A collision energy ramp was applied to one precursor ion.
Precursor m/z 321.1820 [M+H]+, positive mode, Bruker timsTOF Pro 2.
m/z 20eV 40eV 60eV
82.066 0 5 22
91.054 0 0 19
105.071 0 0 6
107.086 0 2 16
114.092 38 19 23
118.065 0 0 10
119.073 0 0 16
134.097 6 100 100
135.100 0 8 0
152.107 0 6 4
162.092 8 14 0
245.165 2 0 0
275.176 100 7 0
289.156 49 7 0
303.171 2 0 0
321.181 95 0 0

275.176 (C16H23N2O2+) dominates at low energy and 134.097 (C9H12N+) at high energy.
Molecular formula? C17H24N2O4
Candidate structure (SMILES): COCC1(C(=O)O)CCCN1C(=O)c1ccc(C(C)(C)C)cn1
